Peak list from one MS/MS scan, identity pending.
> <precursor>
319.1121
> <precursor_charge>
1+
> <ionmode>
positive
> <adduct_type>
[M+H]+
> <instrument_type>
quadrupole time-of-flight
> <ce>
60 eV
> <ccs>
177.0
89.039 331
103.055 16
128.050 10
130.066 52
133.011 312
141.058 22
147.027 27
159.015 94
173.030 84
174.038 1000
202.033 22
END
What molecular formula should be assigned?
C16H18N2O3S
Elucidated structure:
C1C(O)CN(C(=O)c2cccc(-c3csc(C)n3)c2)C1CO
